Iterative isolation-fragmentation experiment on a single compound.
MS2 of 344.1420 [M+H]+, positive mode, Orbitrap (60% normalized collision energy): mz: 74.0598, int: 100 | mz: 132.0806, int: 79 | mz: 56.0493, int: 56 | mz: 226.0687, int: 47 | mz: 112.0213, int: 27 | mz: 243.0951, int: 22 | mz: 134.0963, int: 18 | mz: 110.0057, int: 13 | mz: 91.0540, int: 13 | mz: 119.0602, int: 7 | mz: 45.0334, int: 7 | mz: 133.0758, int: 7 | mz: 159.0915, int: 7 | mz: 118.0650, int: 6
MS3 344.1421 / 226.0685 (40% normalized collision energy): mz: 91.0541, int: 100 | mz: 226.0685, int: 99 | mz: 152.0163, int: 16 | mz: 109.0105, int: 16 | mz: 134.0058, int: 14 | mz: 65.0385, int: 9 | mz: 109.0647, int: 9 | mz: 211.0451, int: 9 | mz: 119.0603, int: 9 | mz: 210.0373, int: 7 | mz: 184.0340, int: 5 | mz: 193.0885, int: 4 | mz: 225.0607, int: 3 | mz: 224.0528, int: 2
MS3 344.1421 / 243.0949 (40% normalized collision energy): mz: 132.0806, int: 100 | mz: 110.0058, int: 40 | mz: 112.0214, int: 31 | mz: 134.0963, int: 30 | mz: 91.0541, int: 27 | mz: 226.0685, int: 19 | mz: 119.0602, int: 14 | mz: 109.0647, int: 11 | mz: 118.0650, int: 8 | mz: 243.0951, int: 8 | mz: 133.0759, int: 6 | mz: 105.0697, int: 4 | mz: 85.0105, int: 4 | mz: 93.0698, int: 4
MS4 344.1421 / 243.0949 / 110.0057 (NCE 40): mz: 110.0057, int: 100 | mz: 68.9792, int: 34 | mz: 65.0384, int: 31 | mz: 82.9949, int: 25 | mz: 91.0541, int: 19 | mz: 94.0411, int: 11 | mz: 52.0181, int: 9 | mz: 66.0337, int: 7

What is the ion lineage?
C18H22N3O2S+, minus C4H10N2O2 gives C14H12NS+
C18H22N3O2S+, minus C4H7NO2 gives C14H15N2S+, minus C9H11N gives C5H4NS+
1. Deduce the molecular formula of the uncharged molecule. C18H21N3O2S
2. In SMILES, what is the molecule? O=C(CNCCO)N1N=C(c2ccc(C)cc2)CC1c1cccs1
